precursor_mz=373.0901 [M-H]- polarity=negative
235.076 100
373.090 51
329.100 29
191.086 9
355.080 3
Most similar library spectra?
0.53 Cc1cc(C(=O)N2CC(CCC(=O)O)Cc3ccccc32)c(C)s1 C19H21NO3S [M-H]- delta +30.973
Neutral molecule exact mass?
374.0970
Chemical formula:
C15H22N2O5S2
Note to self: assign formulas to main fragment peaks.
329.100 C14H21N2O3S2-; 235.076 C8H15N2O4S-; 191.086 C7H15N2O2S-
Propose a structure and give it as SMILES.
CC(C(=O)N(CC(=O)O)C1CCN(S(C)(=O)=O)CC1)c1cccs1
Instrument:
Bruker timsTOF Pro 2
CE:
20 eV
CCS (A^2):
185.6
